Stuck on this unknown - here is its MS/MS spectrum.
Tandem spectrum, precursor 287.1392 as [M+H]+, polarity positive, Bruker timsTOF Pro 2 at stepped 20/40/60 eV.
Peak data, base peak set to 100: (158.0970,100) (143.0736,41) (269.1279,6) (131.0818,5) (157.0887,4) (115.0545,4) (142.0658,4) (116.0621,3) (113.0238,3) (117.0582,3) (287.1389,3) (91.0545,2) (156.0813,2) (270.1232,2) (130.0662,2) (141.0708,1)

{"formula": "C16H18N2O3", "groups": "carboxylic acid; amide; benzene ring; indole", "smiles": "Cc1ccc2c(CCNC(=O)C3CC3C(=O)O)c[nH]c2c1"}
